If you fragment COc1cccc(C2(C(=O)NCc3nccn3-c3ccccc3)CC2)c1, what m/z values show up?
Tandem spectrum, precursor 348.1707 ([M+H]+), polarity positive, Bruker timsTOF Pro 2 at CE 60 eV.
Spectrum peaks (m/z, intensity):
91.0549=100 115.0547=51 157.0762=34 156.0687=33 130.0656=28 132.0572=28 103.0548=26 107.0497=23 131.0496=22 104.0595=21 117.0703=19 77.0393=13 147.0811=12 128.0624=6 119.0860=6 155.0610=6.
